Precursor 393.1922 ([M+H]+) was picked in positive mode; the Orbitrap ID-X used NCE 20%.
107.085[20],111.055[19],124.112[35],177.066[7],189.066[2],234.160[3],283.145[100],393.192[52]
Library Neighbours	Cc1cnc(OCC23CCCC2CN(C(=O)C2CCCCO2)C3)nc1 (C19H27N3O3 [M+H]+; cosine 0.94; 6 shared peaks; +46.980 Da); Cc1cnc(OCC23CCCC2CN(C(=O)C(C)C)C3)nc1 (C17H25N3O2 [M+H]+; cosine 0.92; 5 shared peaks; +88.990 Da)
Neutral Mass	392.1848
Formula	C22H24N4O3
Fragments	283.145 C17H19N2O2+; 234.160 C13H20N3O+; 177.066 C9H9N2O2+; 124.112 C8H14N+; 111.055 C5H7N2O+; 107.085 C8H11+
Smiles	Cc1cnc(OCC23CCCC2CN(C(=O)Cc2noc4ccccc24)C3)nc1
